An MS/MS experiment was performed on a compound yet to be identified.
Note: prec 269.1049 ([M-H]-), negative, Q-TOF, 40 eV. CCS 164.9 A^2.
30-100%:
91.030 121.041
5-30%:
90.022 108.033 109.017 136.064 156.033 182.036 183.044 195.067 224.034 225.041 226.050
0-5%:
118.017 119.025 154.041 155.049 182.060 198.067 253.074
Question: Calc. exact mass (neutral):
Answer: 270.1117
Question: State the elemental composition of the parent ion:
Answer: C14H13N4O2-
Question: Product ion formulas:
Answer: 226.050 C11H6N4O2-, 225.041 C11H5N4O2-, 224.034 C11H4N4O2-, 195.067 C11H7N4-, 136.064 C7H8N2O-, 121.041 C6H5N2O-, 91.030 C5H3N2-, 90.022 C5H2N2-
Question: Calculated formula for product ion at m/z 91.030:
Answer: C5H3N2-
Question: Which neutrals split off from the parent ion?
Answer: C3H6O2 (C3H6O2 (methyl acetate or propionic acid)) to 195.067
Question: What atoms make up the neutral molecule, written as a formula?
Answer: C14H14N4O2
Question: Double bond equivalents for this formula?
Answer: 10
Question: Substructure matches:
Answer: amide, methoxy, nitrile, pyridine
Question: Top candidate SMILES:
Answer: COc1ccc(N(CC)C(=O)c2cc(C#N)c[nH]2)cn1
